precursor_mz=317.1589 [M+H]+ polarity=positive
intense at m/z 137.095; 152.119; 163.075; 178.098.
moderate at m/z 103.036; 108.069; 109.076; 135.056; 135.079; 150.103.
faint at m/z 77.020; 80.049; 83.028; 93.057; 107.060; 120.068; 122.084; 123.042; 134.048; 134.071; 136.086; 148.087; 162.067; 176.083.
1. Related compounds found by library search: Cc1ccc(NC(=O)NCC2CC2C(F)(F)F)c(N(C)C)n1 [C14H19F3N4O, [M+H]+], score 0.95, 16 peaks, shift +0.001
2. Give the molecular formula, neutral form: C14H19F3N4O
3. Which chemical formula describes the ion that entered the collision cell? C14H20F3N4O+
4. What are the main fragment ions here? 178.098 C9H12N3O+, 150.103 C8H12N3+, 135.056 C7H7N2O+, 109.076 C6H9N2+, 103.036 C5H5F2+
5. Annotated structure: Cc1ccc(NC(=O)NC2(C(F)(F)F)CCC2)c(N(C)C)n1
6. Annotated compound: 1-[2-(dimethylamino)-6-methylpyridin-3-yl]-3-[1-(trifluoromethyl)cyclobutyl]urea
7. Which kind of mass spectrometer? Bruker timsTOF Pro 2
8. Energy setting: 40 eV
9. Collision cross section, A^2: 170.0
